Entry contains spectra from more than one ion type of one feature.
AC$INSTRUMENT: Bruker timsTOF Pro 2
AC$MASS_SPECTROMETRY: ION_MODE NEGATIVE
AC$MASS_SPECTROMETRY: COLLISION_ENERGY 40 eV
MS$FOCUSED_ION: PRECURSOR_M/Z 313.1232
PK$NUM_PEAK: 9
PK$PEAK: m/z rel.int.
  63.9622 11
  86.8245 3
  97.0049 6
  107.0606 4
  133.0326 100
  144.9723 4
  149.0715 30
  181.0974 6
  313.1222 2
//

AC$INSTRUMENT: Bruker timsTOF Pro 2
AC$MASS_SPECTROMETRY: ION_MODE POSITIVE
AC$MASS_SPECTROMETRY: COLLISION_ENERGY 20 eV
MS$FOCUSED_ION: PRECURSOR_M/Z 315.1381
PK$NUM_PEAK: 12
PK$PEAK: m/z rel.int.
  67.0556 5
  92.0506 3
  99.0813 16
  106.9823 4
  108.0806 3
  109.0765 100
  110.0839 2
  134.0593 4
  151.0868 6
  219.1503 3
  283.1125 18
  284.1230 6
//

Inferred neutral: 314.1305 from 313.1232 as [M-H]-; 314.1308 from 315.1381 as [M+H]+
Formula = C14H22N2O4S
Fragments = from the [M+H]+ precursor, 284.1230 C13H20N2O3S+; 283.1125 C13H19N2O3S+; 151.0868 C8H11N2O+; 109.0765 C6H9N2+; 99.0813 C6H11O+
Smiles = COC1(c2noc(CS(=O)(=O)C3CCCC3)n2)CCCC1
